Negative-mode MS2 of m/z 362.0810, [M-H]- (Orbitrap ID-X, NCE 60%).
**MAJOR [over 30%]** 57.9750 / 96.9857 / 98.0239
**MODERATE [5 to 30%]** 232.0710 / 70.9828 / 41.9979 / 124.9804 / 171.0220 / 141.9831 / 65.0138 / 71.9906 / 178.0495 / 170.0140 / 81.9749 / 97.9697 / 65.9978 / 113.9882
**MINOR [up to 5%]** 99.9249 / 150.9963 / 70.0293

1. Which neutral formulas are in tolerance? C14H19FNO7P (-0.1 ppm), C9H20ClF2N7S2 (+1.3 ppm), C16H17N3O5S (-1.7 ppm), C11H20F3N3O3S2 (-4.2 ppm), C13H18FN3O6S (-4.8 ppm); 53 CHNOPSFCl formulas within 5 ppm
2. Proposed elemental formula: C16H17N3O5S
3. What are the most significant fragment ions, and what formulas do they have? 98.0239 C4H4NO2-; 96.9857 C3HN2S-; 41.9979 CNO-
4. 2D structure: CCOC(=O)c1csc(NC(=O)C2CC(=O)N(Cc3ccco3)C2)n1
